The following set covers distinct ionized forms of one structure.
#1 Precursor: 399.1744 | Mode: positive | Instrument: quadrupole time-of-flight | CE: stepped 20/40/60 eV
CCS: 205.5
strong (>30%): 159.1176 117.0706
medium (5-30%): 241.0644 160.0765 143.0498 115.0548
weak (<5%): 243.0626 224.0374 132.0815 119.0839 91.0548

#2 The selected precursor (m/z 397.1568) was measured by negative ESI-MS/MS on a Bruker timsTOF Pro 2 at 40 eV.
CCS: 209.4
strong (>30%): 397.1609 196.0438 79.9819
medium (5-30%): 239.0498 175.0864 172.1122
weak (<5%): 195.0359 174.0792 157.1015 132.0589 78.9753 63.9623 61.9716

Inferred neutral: 398.1671 from 399.1744 as [M+H]+, 398.1641 from 397.1568 as [M-H]-
1. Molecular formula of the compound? C22H26N2O3S
2. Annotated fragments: from the [M-H]- precursor, 239.0498 C10H11N2O3S-, 196.0438 C9H10NO2S-, 172.1122 C12H14N-, 157.1015 C12H13-, 79.9819 H2NO2S-
3. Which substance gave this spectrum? N-[6-(propan-2-yl)-2,3-dihydro-1H-inden-1-yl]-7-sulfamoyl-2,3-dihydro-1H-indene-5-carboxamide
4. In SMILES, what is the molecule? c1c(C(=O)NC2CCc3ccc(C(C)C)cc32)cc(S(N)(=O)=O)c2c1CCC2
